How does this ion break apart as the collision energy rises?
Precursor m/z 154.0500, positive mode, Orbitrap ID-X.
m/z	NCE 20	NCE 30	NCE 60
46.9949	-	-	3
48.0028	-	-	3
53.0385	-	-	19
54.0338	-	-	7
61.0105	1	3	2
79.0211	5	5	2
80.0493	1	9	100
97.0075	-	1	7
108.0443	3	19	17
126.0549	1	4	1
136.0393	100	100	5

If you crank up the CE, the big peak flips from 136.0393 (C7H6NO2+) to 80.0493 (C5H6N+).
Question: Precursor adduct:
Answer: [M+H]+
Question: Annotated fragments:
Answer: 136.0393 C7H6NO2+; 108.0443 C6H6NO+; 80.0493 C5H6N+
Question: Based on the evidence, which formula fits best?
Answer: C7H7NO3
Question: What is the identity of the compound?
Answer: 2-Amino-3-hydroxybenzoic acid
Question: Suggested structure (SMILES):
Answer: Nc1c(O)cccc1C(=O)O
Question: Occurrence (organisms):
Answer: Homo sapiens, Streptomyces chartreusis, Streptomyces antibioticus
